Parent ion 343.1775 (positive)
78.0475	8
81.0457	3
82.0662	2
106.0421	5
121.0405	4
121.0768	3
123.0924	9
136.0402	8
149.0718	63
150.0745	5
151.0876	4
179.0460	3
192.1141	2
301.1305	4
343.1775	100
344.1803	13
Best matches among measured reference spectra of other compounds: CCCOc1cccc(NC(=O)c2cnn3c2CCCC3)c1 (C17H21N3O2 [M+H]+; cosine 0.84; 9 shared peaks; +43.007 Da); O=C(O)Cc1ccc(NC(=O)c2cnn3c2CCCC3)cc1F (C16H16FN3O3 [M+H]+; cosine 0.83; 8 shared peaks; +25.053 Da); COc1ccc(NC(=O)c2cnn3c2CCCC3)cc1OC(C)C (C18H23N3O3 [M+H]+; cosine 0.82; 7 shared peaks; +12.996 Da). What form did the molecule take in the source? [M+H]+. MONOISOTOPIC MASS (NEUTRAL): 342.1692. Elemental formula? C18H22N4O3. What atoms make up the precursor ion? C18H23N4O3+. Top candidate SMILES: CC(C)N(Cc1ccc([N+](=O)[O-])cc1)C(=O)c1cnn2c1CCCC2. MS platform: Bruker timsTOF Pro 2. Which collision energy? 20/40/60 eV combined. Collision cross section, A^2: 183.7.
